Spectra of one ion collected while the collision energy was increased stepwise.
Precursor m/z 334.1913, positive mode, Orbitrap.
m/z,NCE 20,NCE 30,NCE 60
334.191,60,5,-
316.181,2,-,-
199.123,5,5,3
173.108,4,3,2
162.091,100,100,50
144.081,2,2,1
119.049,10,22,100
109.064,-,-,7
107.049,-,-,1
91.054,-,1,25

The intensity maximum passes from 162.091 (C10H12NO+) at low energy to 119.049 (C8H7O+) at high energy.
1. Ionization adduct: [M+H]+
2. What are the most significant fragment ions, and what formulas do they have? 162.091 C10H12NO+; 119.049 C8H7O+; 91.054 C7H7+
3. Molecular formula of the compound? C21H23N3O
4. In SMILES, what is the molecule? Cc1ccccc1C(=O)NCCn1nc(C)c(-c2ccccc2)c1C
